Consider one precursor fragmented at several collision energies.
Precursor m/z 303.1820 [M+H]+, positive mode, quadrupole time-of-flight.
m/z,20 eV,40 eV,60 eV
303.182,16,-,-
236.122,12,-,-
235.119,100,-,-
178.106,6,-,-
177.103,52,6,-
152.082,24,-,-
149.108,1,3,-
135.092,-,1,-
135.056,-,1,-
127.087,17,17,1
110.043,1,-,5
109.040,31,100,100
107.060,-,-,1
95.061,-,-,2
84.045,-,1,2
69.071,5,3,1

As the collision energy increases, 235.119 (C11H15N4O2+) gives way to 109.040 (C5H5N2O+) as the dominant ion.
fragments	235.119 C11H15N4O2+, 177.103 C10H13N2O+, 152.082 C7H10N3O+, 127.087 C6H11N2O+, 109.040 C5H5N2O+
formula	C16H22N4O2
smiles	Cc1cc(CN(C)C(=O)c2cc(C)n(C(C)C3CC3)n2)no1
